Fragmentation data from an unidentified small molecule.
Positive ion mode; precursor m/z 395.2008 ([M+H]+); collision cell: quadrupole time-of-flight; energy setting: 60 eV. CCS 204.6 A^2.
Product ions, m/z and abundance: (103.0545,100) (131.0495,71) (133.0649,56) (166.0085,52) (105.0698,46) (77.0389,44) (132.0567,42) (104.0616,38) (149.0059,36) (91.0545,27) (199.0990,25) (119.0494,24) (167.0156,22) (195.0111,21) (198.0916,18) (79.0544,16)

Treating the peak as [M+H]+ leaves a neutral of 395.2008 - 1.0073 = 394.1935 Da.
Entry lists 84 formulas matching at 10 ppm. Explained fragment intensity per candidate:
C19H28FN4O2P +0.3 ppm, 88%
C20H30N2O4S +2.3 ppm, 100%
C18H27FN6OS -4.0 ppm, 89%
Most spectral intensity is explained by C20H30N2O4S; it sits at +2.3 ppm with RDBE 7.
Explained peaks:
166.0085 C8H6O2S+, loss of C12H25N2O2
133.0649 C9H9O+, loss of C11H22N2O3S
132.0567 C9H8O+, loss of C11H23N2O3S
131.0495 C9H7O+, loss of C11H24N2O3S
105.0698 C8H9+, loss of C12H22N2O4S
103.0545 C8H7+, loss of C12H24N2O4S
77.0389 C6H5+, loss of C14H26N2O4S; phenyl
Proposed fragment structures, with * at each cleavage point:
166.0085 *c1cc(C)c(C)c(S(*)(=O)=O)c1
133.0649 *C(=O)c1cc(*)c(C)c(C)c1
132.0567 *C(=O)c1cc(*)c(C)c(C)c1
131.0495 *C(=O)c1cc(*)c(C)c(C)c1
The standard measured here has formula C20H30N2O4S and structure CCOC1CC2(CCN(C(=O)c3cc(C)c(C)c(S(=O)(=O)N(C)C)c3)C2)C1.
Mirror-image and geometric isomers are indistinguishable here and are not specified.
